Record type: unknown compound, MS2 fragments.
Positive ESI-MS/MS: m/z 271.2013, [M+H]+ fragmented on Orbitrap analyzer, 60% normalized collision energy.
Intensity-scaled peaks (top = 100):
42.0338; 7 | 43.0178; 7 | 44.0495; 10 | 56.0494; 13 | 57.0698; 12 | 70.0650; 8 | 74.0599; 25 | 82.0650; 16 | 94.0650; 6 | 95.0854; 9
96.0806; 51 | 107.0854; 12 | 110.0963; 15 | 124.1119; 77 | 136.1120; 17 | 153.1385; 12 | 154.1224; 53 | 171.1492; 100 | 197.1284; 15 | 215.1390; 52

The [M+H]+ assignment implies a neutral mass of 271.2013 - 1.0073 = 270.1940 Da.
Within 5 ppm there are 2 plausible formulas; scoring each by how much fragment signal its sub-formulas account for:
C14H26N2O3 -1.2 ppm, 100%
C7H23FN8O2 +4.5 ppm, 18%
Since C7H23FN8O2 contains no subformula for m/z 171.1492, and C14H26N2O3 yields C9H19N2O+, the latter is preferred.
best_formula=C14H26N2O3 ppm_error=-1.2 rdbe=3
Breaking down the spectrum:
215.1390 C10H19N2O3+, loss of butene (C4H8)
171.1492 C9H19N2O+, loss of a Boc group, as isobutene + CO2 (C5H8O2)
154.1224 C9H16NO+, loss of C5H11NO2
124.1119 C8H14N+, loss of C6H13NO3
96.0806 C6H10N+, loss of C8H17NO3
Likely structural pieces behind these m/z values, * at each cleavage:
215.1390 *OC(=O)NC1C(C)OCC12CCNCC2
171.1492 *NC1C(C)OCC12CCNCC2
154.1224 *C1C(C)OCC12CCNCC2
96.0806 *CC1(*)CCNCC1
Final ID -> CC1OCC2(CCNCC2)C1NC(=O)OC(C)(C)C | C14H26N2O3
